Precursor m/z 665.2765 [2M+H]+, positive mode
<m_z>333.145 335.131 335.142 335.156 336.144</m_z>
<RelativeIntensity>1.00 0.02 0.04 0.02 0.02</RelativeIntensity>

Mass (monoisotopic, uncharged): 332.1359. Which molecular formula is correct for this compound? C18H21FN2OS. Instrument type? Bruker timsTOF Pro 2. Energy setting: 20 eV. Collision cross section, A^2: 256.2.
